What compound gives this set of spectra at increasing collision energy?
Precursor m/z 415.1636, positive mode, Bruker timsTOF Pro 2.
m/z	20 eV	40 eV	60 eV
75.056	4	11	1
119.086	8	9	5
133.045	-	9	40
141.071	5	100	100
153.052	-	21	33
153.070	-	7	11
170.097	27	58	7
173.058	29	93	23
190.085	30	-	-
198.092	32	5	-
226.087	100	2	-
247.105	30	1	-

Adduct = [M+H]+
Fragments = 247.105 C11H14F3N2O+; 226.087 C14H12NO2+; 190.085 C9H11F3N+; 173.058 C9H8F3+; 153.070 C12H9+; 75.056 C2H7N2O+
Formula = C23H21F3N2O2
Smiles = CC(NC(=O)CNC(=O)Cc1cccc2ccccc12)c1cccc(C(F)(F)F)c1
